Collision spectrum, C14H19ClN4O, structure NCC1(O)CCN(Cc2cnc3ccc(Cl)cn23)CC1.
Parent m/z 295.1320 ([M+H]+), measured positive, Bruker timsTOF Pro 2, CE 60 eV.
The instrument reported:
m/z,Intensity,Annotation
80.0503,12,C5H6N+
81.0570,11,C5H7N+
82.0649,25,C5H8N+
92.0509,17,C6H6N+
93.0586,13,C6H7N+
94.0657,11,C6H8N+
96.0811,55,C6H10N+
108.0808,65,C7H10N+
111.9947,88,
118.0532,12,C7H6N2+
126.0908,10,C7H12NO+
153.0214,47,C7H6ClN2+
165.0214,100,C8H6ClN2+
